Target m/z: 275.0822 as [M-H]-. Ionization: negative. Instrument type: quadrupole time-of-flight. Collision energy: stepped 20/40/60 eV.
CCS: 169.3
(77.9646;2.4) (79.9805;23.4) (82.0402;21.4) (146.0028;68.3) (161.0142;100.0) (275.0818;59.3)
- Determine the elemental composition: C9H16N4O4S
- Which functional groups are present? carboxylic acid, sulfonamide
- Structure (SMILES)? CC(C)CC(NS(=O)(=O)c1cnn(C)n1)C(=O)O
- Identify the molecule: (2S)-4-methyl-2-(2-methyl-2H-1,2,3-triazole-4-sulfonamido)pentanoic acid
